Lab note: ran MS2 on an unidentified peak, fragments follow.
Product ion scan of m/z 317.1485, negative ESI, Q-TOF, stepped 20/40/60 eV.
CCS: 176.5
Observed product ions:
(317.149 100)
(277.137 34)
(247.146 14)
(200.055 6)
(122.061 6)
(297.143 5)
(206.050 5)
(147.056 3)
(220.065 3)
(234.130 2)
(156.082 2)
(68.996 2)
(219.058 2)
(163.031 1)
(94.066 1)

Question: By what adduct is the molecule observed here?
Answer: [M-H]-
Question: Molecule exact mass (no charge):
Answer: 318.1555
Question: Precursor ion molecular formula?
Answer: C15H20F3N2O2-
Question: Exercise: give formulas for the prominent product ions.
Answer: 297.143 C15H19F2N2O2-, 277.137 C15H18FN2O2-, 247.146 C14H19N2O2-, 206.050 C10H7FN2O2-, 122.061 C7H8NO-
Question: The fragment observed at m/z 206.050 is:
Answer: C10H7FN2O2-
Question: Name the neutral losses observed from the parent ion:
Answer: FH (hydrogen fluoride) to 297.143
Question: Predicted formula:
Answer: C15H21F3N2O2
Question: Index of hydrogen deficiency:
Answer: 5
Question: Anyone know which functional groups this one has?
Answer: amide, pyridine, trifluoromethyl
Question: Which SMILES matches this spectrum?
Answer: CCc1cc(C(=O)NC(CC(C)(C)C)C(F)(F)F)cc(=O)[nH]1
